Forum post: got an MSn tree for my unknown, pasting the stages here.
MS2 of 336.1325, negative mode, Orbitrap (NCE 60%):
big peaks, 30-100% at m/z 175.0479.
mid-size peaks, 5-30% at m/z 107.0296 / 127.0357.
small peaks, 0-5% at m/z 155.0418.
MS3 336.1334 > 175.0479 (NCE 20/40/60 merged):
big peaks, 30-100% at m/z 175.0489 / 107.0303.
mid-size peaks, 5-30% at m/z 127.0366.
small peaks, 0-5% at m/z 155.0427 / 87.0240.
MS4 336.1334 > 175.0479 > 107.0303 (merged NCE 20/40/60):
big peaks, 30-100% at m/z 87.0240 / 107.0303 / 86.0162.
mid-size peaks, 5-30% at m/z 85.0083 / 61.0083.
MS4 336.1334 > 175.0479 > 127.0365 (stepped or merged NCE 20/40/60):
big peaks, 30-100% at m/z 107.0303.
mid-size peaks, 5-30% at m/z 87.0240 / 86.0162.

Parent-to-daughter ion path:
C17H17F3N3O- -(C10H11NO)-> C7H6F3N2- -(FHN2)-> C7H5F2-
{"adduct": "[M-H]-", "formula": "C17H18F3N3O", "smiles": "Cc1ccccc1C(=O)NCCn1nc(C(F)(F)F)cc1C1CC1"}
